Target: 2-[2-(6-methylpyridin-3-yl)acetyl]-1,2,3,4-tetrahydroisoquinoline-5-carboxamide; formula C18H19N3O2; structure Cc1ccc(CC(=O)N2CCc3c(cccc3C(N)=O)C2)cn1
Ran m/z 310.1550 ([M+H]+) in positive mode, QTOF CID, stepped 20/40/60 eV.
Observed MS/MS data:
310.156; I=100
293.129; I=67
134.061; I=43
107.073; I=37
106.065; I=28
160.076; I=10
143.050; I=7
77.039; I=7
Collision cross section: 164.2
